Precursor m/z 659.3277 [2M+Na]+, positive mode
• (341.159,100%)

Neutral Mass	318.1692
Formula	C16H22N4O3
Fragments	341.159 C16H22N4NaO3+
Instrument	Bruker timsTOF Pro 2
Collision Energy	20 eV
Ccs	239.2
